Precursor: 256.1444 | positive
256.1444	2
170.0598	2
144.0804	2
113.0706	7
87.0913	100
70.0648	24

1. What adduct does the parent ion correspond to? [M+H]+
2. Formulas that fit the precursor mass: C15H17N3O (-0.2 ppm), C7H21N5O3S (+2.4 ppm), C12H18FN3O2 (-4.6 ppm); 5 CHNOPSFCl formulas within 5 ppm
3. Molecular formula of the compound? C15H17N3O
4. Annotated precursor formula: C15H18N3O+
5. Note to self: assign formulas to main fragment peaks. 113.0706 C5H9N2O+; 87.0913 C4H11N2+; 70.0648 C4H8N+
6. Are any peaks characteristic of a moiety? 70.0648 = pyrrolinium (proline/pyrrolidine immonium)
7. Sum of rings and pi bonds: 9
8. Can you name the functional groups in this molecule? secondary amine; urea; benzene ring; pyrrolidine
9. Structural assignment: O=C(Nc1cccc2ccccc12)NC1CCNC1
10. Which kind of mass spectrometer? Orbitrap ID-X
11. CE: NCE 30
